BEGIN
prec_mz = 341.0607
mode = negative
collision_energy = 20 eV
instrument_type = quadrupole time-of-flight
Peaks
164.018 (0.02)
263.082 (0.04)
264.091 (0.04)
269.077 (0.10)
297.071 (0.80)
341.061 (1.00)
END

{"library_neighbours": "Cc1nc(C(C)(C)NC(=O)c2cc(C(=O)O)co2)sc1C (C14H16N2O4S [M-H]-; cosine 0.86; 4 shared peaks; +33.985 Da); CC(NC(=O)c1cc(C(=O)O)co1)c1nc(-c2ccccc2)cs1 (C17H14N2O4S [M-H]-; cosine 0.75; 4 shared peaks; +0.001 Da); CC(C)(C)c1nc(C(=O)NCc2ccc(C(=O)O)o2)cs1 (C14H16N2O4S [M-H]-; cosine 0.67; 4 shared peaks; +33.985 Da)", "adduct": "[M-H]-", "formula": "C17H14N2O4S", "precursor_ion": "C17H13N2O4S-", "fragments": "297.071 C16H13N2O2S-, 269.077 C15H13N2OS-, 264.091 C16H12N2O2-, 263.082 C16H11N2O2-", "rdbe": "12", "smiles": "O=C1CSc2ccc(C(=O)NCc3cccc(C(=O)O)c3)cc2N1"}
